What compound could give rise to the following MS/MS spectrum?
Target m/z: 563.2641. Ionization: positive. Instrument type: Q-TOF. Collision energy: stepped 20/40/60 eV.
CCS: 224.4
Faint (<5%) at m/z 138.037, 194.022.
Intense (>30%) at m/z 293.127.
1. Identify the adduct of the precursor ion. [2M+Na]+
2. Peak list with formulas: 293.127 C16H18N2NaO2+
3. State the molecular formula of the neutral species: C16H18N2O2
4. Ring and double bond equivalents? 9
5. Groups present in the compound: carbamate, benzene ring, pyridine
6. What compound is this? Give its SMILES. O=C(Oc1cccc2cccnc12)N1CCCCCC1
